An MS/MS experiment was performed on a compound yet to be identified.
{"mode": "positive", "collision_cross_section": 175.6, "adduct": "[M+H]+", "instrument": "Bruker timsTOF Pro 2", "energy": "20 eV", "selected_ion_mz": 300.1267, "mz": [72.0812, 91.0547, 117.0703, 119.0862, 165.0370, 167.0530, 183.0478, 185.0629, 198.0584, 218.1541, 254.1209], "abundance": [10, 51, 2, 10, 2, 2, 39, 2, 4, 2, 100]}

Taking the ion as [M+H]+, the neutral mass is 300.1267 - 1.0073 = 299.1194 Da.
We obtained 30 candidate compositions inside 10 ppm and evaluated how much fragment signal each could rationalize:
C12H15F2N5O2 +0.1 ppm, 97%
C14H21NO4S +1.0 ppm, 100%
C13H19FN3O2P -1.6 ppm, 97%
C12H18FN5OS -7.3 ppm, 81%
C14H18FNO5 +8.4 ppm, 77%
Fragment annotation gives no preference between C14H21NO4S and C12H15F2N5O2; C14H21NO4S is the formula (+1.0 ppm, RDBE 5).
The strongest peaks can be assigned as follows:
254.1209 C13H20NO2S+, loss of formic acid (or H2O + CO) (CH2O2)
198.0584 C9H12NO2S+, loss of C5H10O2
183.0478 C9H11O2S+, loss of C5H11NO2
119.0862 C9H11+, loss of C5H11NO4S
91.0547 C7H7+, loss of C7H15NO4S; benzyl/tropylium
72.0812 C4H10N+, loss of C10H12O4S; valine immonium
Substructures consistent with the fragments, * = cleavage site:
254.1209 *C(NS(=O)(=O)c1ccccc1CCC)C(C)C
198.0584 *NS(=O)(=O)c1ccccc1CCC
183.0478 *S(=O)(=O)c1ccccc1CCC
119.0862 *c1ccccc1CCC
Structure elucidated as CCCc1ccccc1S(=O)(=O)NC(C(=O)O)C(C)C; its formula is C14H21NO4S.
